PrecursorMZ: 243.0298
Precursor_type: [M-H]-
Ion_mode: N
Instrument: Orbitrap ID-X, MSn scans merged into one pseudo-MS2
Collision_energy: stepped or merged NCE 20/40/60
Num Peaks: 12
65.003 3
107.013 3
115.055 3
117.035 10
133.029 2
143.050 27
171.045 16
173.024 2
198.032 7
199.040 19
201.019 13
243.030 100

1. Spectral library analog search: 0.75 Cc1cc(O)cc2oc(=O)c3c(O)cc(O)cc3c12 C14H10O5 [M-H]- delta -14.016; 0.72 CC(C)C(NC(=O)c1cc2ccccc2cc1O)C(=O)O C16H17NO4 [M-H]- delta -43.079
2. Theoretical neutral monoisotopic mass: 244.0372
3. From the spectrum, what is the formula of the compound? C13H8O5
4. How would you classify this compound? Organoheterocyclic compounds / Benzopyrans
5. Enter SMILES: O=c1c2cc(O)ccc2oc2cc(O)cc(O)c12
6. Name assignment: Gentisein
